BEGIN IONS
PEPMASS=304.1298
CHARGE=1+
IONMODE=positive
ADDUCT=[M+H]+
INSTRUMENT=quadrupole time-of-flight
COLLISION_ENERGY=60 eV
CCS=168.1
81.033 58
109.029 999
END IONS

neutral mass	303.1219
formula	C15H17N3O4
precursor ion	C15H18N3O4+
fragments	109.029 C6H5O2+; 81.033 C5H5O+
groups	carboxylic acid, amide, piperidine, furan, pyrazole
smiles	Cc1ccoc1C(=O)N1CCCC(n2cc(C(=O)O)cn2)C1
name	1-[1-(3-methylfuran-2-carbonyl)piperidin-3-yl]-1H-pyrazole-4-carboxylic acid
